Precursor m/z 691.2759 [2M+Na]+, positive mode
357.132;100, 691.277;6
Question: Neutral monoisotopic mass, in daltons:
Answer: 334.1430
Question: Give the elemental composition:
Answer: C19H18N4O2
Question: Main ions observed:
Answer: 357.132 C19H18N4NaO2+
Question: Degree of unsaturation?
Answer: 13
Question: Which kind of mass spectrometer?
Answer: Bruker timsTOF Pro 2
Question: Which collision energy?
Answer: 20 eV
Question: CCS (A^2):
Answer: 248.6
